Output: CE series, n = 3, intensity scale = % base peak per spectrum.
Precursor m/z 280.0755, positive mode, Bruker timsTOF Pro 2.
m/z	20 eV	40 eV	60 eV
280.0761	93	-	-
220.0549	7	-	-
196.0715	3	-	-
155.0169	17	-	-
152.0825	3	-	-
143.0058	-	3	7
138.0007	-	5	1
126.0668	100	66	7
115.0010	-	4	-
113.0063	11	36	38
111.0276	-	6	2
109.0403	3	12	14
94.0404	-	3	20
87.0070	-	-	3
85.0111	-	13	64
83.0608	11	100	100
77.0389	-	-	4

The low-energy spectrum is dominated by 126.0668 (C5H8N3O+), the high-energy spectrum by 83.0608 (C4H7N2+).
ADDUCT: [M+H]+
FRAGMENTS: 155.0169 C7H7O2S+; 126.0668 C5H8N3O+; 109.0403 C5H5N2O+; 94.0404 C4H4N3+; 85.0111 C4H5S+; 83.0608 C4H7N2+
FORMULA: C12H13N3O3S
SMILES: Cn1nccc1C(=O)NC(CC(=O)O)c1cccs1
